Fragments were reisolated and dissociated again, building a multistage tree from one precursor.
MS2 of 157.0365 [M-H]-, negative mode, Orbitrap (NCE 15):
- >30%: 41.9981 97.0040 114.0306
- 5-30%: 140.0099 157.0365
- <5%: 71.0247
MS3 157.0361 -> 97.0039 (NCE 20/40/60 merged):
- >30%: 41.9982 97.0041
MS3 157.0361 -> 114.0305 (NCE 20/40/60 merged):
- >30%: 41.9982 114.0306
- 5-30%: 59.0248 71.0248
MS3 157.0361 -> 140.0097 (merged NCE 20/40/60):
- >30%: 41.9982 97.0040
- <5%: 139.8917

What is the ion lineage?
C4H5N4O3- -(CH4N2O)-> C3HN2O2-
C4H5N4O3- -(CHNO)-> C3H4N3O2-
C4H5N4O3- -(H3N)-> C4H2N3O3-
Formula	C4H6N4O3
Smiles	NC(=O)NC1NC(=O)NC1=O
Name	allantoin
